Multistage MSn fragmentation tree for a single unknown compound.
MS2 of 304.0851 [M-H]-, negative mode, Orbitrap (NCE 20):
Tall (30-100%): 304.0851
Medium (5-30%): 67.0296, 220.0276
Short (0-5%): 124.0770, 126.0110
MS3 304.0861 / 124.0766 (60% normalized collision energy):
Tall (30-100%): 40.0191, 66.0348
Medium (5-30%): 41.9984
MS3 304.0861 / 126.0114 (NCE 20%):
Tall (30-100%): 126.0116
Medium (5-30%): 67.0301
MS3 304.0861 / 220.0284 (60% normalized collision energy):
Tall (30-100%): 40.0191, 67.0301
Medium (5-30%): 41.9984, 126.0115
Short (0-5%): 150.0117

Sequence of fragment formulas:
C15H15ClN3O2-, minus C9H10N2O2 gives C6H5ClN-
C15H15ClN3O2-, minus C5H8O gives C10H7ClN3O-
What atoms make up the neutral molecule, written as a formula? C15H16ClN3O2. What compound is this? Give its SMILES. O=C(Nc1cccc(Cl)c1)c1ccnn1C1CCOCC1.
